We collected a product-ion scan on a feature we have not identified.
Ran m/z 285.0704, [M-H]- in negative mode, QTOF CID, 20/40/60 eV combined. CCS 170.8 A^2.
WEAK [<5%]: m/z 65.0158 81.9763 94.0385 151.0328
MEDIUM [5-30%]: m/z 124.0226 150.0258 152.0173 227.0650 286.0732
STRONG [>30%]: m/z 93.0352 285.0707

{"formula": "C15H14N2O2S", "smiles": "Cc1sc(NC(=O)COc2ccccc2)c(C#N)c1C"}
